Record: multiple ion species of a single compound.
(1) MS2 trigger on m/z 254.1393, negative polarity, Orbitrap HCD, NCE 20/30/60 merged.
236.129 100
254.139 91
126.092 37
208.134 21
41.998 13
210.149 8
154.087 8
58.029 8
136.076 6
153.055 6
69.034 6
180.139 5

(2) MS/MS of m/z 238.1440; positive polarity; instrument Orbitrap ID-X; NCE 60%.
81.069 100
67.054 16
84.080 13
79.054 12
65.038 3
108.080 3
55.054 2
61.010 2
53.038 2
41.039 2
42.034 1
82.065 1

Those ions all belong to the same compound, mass 255.1466 from 254.1393 as [M-H]-, 255.1473 from 238.1440 as [M+H-H2O]+.
{"formula": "C13H21NO4", "fragments": "from the [M-H]- precursor, 236.129 C13H18NO3-, 210.149 C12H20NO2-, 208.134 C12H18NO2-, 126.092 C7H12NO-, 41.998 CNO-", "smiles": "C1(C(=O)O)CCCC(C(=O)NCC2(CO)CC2)C1"}
